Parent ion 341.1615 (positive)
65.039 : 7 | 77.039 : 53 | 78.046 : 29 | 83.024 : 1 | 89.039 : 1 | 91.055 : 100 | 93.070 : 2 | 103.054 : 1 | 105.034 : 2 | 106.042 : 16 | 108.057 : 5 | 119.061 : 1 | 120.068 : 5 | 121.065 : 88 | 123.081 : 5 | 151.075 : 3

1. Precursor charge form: [M+H]+
2. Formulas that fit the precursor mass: C18H20N4O3 (+2.0 ppm), C16H22F2N4S (+2.6 ppm), C17H24O7 (+5.9 ppm); 50 CHNOPSFCl formulas within 10 ppm
3. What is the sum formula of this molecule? C18H20N4O3
4. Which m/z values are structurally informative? 91.055 = benzyl/tropylium, 77.039 = phenyl
5. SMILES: COc1ccc(OC)c(CN(C)c2cc(-c3nc(C)no3)ccn2)c1
6. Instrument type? Bruker timsTOF Pro 2
7. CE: 60 eV
8. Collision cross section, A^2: 183.0
